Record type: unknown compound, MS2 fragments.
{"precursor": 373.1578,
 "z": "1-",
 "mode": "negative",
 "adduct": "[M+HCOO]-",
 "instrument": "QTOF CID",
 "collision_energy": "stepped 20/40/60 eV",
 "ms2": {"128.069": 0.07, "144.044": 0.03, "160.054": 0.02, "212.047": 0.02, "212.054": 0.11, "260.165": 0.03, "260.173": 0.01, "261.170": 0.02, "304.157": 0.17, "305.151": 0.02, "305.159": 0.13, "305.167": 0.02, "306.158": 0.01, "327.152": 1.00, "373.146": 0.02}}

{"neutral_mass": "328.1598", "precursor_ion": "C17H23F2N2O5-", "formula": "C16H22F2N2O3", "rdbe": "6", "groups": "urea; benzene ring; morpholine", "smiles": "CC1CN(C(=O)NCc2cccc(OCC(F)F)c2)CC(C)O1", "name": "N-{[3-(2,2-difluoroethoxy)phenyl]methyl}-2,6-dimethylmorpholine-4-carboxamide"}
